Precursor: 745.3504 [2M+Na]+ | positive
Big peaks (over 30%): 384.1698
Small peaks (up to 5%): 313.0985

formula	C19H24FN3O3
instrument	Bruker timsTOF Pro 2
collision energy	40 eV
ccs	258.4
